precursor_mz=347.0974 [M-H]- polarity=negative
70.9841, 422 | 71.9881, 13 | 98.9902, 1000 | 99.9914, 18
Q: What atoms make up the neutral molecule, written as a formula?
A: C19H16N4OS
Q: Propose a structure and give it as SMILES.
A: C#Cc1cccc(N(C)C(=O)c2ccccc2CSc2nnc[nH]2)c1
Q: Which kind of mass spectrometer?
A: Bruker timsTOF Pro 2
Q: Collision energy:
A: 60 eV
Q: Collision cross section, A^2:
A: 180.9
